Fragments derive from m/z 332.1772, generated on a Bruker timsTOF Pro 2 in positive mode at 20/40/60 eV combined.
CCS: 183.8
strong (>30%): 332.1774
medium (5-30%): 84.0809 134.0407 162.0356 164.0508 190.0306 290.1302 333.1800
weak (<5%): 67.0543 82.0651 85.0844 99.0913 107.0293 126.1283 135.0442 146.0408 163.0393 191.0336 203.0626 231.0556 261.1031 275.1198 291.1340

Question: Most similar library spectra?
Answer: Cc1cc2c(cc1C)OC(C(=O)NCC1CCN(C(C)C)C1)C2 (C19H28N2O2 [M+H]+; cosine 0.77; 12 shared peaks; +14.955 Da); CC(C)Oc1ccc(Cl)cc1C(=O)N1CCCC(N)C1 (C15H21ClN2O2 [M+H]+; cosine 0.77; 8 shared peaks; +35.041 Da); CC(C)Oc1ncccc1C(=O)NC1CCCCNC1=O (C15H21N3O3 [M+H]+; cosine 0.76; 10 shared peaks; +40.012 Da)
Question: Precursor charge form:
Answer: [M+H]+
Question: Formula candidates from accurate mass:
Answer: C18H22FN3O2 (+1.0 ppm), C11H22FN9S (-1.1 ppm), C10H27ClFN7S (-6.6 ppm); 35 CHNOPSFCl formulas within 10 ppm
Question: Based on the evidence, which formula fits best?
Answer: C18H22FN3O2
Question: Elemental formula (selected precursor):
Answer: C18H23FN3O2+
Question: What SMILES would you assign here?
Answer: C1(C)CN(C(C)C)CC1NC(=O)c1cc(=O)[nH]c2cc(F)ccc12
